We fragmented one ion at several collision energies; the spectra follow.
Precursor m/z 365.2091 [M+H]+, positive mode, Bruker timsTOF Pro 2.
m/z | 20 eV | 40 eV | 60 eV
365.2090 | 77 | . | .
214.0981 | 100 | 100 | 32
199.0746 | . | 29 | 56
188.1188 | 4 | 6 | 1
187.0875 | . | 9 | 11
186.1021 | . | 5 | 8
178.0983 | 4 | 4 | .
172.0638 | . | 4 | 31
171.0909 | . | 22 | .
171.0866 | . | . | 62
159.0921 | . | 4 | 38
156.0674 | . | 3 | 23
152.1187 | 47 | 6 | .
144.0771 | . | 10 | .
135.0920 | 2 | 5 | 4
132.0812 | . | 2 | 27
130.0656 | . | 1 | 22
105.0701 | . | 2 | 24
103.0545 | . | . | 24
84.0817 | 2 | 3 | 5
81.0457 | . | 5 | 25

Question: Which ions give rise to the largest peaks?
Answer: 214.0981 C12H12N3O+, 199.0746 C9H7N6+, 171.0909 C11H11N2+, 159.0921 C10H11N2+, 156.0674 C10H8N2+, 152.1187 C8H14N3+, 105.0701 C8H9+, 103.0545 C8H7+
Question: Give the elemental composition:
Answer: C20H24N6O
Question: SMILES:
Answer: c1nn(-c2ccc(C)cc2C)cc1NC(=O)N1CCCCC1c1cn[nH]c1
